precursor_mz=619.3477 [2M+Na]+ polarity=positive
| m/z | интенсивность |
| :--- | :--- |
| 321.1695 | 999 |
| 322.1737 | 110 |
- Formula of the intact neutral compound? C17H22N4O
- Unsaturation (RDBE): 9
- Which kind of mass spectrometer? Bruker timsTOF Pro 2
- CE: 20/40/60 eV combined
- Collision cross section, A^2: 238.8
